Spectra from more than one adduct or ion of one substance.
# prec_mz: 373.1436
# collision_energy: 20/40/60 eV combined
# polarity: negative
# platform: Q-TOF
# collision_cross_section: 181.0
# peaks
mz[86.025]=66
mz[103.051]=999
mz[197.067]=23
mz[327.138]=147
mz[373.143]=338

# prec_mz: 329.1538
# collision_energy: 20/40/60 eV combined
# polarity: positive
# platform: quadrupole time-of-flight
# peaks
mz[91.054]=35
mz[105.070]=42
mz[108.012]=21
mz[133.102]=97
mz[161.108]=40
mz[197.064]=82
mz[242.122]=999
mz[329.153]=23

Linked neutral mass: 328.1454 from 373.1436 as [M+HCOO]-, 328.1465 from 329.1538 as [M+H]+
- Which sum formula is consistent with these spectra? C15H24N2O4S
- Interpreted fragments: from the [M+HCOO]- precursor, 327.138 C15H23N2O4S-, 103.051 C3H7N2O2-, 86.025 C3H4NO2-
- Any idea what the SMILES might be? C(CS(=O)(=O)c1ccc(C(C)(C)C)cc1)NC(=O)NCCO
